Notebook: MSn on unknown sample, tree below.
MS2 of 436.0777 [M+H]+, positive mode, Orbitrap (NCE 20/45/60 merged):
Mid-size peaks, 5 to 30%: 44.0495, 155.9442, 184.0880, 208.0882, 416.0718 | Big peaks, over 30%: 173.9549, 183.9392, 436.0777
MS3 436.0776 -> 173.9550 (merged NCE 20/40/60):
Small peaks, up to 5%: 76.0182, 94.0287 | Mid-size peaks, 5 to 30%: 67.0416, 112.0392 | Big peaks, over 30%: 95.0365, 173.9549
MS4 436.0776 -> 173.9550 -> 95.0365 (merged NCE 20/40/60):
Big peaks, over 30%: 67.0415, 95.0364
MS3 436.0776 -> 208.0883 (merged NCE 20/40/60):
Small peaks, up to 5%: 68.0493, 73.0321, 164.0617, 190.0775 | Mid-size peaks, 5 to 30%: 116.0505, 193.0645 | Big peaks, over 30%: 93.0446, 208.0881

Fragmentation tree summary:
C18H20BrFN5O2+ -(C8H9BrN2O)-> C10H11FN3O+
Question: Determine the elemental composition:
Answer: C18H19BrFN5O2
Question: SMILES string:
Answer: CCc1nc(N2CC3CN(C(=O)c4cncc(Br)c4)CC3C2)[nH]c(=O)c1F
